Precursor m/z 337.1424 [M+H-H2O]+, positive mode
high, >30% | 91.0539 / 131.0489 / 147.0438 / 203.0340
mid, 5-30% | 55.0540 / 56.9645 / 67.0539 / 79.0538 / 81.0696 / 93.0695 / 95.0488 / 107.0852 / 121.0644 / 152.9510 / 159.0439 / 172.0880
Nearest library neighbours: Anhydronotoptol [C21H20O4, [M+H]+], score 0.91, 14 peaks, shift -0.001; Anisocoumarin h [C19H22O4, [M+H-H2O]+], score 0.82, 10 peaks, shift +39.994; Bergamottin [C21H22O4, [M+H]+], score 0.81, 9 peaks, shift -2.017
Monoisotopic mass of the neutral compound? 354.1467
Formula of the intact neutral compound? C21H22O5
Top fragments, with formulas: 203.0340 C11H7O4+; 159.0439 C10H7O2+; 67.0539 C5H7+
Compound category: Terpene lactones
Natural-product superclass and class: Shikimates and Phenylpropanoids / Coumarins
Translate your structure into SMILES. CC(C)=CC(O)CC(C)=CCOc1c2ccoc2cc2oc(=O)ccc12
Q: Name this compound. Notopterol
MS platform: Orbitrap ID-X
Which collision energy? NCE 60%
